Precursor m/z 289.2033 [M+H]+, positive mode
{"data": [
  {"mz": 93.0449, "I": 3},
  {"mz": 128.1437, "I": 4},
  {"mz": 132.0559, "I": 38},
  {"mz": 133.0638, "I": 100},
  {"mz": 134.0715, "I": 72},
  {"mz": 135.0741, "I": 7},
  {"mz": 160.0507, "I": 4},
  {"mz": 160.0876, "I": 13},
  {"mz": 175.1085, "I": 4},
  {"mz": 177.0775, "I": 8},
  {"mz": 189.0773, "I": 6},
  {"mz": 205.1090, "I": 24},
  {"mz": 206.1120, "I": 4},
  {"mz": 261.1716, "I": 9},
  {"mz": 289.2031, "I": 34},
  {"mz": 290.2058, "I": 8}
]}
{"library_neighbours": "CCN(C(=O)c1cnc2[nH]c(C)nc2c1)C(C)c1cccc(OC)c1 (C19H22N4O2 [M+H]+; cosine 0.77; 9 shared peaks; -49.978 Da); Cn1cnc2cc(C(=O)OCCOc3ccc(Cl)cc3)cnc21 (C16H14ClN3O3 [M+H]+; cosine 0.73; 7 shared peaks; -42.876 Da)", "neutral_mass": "288.1950", "candidate_formulas": "C13H25FN4O2 (-0.5 ppm), C16H24N4O (+3.5 ppm), C16H32S2 (+5.1 ppm); 9 CHNOPSFCl formulas within 10 ppm", "formula": "C16H24N4O", "smiles": "CCC(CC)CN(CC)C(=O)c1ccc2ncn(C)c2n1", "instrument": "Bruker timsTOF Pro 2", "collision_energy": "40 eV", "ccs": "178.4"}
